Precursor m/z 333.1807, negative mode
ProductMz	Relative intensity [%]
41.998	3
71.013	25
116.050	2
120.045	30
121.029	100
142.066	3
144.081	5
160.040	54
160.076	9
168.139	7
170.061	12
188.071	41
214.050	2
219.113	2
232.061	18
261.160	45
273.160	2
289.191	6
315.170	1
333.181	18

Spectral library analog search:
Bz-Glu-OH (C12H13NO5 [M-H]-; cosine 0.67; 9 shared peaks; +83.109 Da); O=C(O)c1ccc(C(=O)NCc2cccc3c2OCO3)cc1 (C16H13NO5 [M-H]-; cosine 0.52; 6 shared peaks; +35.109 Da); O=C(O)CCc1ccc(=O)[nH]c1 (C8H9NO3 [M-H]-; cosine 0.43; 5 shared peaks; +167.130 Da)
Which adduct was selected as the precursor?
[M-H]-
So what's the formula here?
C18H26N2O4
Loss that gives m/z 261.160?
C3H4O2
Q: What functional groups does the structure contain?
carboxylic acid; amide; benzene ring
Identified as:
proglumide
What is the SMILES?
CCCN(CCC)C(=O)C(CCC(=O)O)NC(=O)c1ccccc1
Instrument:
Orbitrap ID-X
Energy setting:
NCE 30%
